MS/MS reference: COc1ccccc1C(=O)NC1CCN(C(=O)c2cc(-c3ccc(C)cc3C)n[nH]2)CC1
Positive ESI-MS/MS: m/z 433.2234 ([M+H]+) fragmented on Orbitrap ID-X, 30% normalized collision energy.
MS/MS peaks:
- tall (over 30%): 135.0436 [C8H7O2+]
- medium (5 to 30%): 272.1393; 285.1598
- short (up to 5%): 84.0804 [C5H10N+]; 124.0752 [C7H10NO+]; 217.0970 [C12H13N2O2+]; 282.1603 [C17H20N3O+]; 433.2234 [C25H29N4O3+]
